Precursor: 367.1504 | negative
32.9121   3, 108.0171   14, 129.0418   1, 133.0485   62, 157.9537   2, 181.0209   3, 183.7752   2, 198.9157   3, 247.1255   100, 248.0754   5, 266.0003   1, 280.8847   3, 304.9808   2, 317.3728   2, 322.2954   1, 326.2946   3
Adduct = [M-H]-
Candidate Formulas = C18H25FN2O3S (+1.9 ppm), C20H23F3O3 (-6.1 ppm), C15H21FN6O4 (-8.6 ppm), C12H24N4O9 (+9.1 ppm); 82 CHNOPSFCl formulas within 10 ppm
Formula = C18H25FN2O3S
Smiles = CCCCS(=O)(=O)N1CCCC1C(=O)NC1CCc2cc(F)ccc21
Instrument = Bruker timsTOF Pro 2
Collision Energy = stepped 20/40/60 eV
Ccs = 202.7
